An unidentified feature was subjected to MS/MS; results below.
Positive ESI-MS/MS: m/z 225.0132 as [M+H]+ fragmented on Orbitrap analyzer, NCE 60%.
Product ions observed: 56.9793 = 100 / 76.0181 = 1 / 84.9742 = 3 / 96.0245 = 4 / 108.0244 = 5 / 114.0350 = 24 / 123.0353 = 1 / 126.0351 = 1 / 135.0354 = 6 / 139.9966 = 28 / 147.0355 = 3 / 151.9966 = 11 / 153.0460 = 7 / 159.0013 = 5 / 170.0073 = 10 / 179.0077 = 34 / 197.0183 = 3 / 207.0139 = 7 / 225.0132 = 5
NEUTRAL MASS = 224.0056
PRECURSOR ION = C9H6FN2O2S+
FORMULA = C9H5FN2O2S
SMILES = O=C(O)c1csc(-c2ncccc2F)n1
